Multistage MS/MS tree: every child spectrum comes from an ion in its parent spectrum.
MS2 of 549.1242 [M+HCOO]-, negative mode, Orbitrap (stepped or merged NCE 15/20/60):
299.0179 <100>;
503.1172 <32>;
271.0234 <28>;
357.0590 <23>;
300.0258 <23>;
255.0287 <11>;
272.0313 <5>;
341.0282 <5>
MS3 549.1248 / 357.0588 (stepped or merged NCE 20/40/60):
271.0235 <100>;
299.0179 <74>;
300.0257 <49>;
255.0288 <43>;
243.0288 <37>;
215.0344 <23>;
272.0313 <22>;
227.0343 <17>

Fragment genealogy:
C25H25O14-, minus C7H12O6 gives C18H13O8-
What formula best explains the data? C24H24O12. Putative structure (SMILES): COc1cc(O)c2c(=O)c(OC3OC(C)C(O)C(O)C3O)c(-c3ccc(O)cc3)oc2c1OC(C)=O.
